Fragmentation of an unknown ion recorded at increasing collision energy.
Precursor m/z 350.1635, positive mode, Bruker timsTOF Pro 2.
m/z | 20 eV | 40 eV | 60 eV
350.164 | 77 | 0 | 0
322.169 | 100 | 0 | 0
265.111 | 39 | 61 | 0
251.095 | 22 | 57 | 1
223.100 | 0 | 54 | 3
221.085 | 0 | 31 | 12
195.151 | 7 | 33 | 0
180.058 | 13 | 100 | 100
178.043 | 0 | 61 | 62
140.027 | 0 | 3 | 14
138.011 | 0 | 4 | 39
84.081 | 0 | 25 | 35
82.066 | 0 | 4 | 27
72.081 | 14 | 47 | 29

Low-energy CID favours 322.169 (C17H25ClN3O+), whereas high-energy CID favours 180.058 (C10H11ClN+).
So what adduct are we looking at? [M+H]+. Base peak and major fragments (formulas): 322.169 C17H25ClN3O+, 265.111 C14H18ClN2O+, 251.095 C13H16ClN2O+, 223.100 C12H16ClN2+, 221.085 C12H14ClN2+, 195.151 C11H19N2O+, 180.058 C10H11ClN+, 178.043 C10H9ClN+. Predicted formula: C18H24ClN3O2. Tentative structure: CCN1CCCN(C2CCCN(c3ccccc3Cl)C2=O)CC1=O.
